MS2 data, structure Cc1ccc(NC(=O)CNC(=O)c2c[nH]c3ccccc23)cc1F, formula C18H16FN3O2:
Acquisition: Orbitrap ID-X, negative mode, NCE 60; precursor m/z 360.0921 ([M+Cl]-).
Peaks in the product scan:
INTENSE [>30%]: 41.9982; 116.0505; 181.0785. MODERATE [5-30%]: 124.0568; 207.0577.
